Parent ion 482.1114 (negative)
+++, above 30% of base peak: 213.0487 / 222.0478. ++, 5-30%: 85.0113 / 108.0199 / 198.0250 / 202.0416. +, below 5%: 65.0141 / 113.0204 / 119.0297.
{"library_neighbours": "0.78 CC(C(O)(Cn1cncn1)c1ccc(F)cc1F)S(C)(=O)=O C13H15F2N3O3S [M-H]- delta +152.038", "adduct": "[M+HCOO]-", "formula": "C22H17F2N5OS", "fragments": "213.0487 C12H9N2S-, 113.0204 C6H3F2-, 108.0199 C4H2N3O-", "name": "Isavuconazole", "smiles": "s1cc(-c2ccc(C#N)cc2)nc1C(C)C(O)(Cn1cncn1)c1cc(F)ccc1F", "instrument": "Orbitrap ID-X", "collision_energy": "NCE 15/20/60 merged"}
